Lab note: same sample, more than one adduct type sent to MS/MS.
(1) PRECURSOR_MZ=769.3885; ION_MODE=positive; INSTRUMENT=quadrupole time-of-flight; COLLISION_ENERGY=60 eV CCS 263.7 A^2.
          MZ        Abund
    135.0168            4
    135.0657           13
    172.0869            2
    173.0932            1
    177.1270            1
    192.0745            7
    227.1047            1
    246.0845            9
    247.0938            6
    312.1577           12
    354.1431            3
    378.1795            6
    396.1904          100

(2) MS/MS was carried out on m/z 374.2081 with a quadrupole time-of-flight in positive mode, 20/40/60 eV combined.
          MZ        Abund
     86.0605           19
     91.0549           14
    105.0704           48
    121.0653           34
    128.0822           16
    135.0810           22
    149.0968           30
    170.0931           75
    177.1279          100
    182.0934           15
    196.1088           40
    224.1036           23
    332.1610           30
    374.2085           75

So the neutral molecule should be 373.1996 from 769.3885 as [2M+Na]+; 373.2008 from 374.2081 as [M+H]+.
- Which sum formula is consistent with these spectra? C20H27N3O4
- Fragment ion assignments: from the [M+H]+ precursor, 196.1088 C9H14N3O2+; 177.1279 C12H17O+; 170.0931 C7H12N3O2+; 149.0968 C10H13O+; 105.0704 C8H9+
- Propose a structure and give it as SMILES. Cc1ccc(C(C)C)c(OC(C)C(=O)N2CCOC(c3noc(C)n3)C2)c1
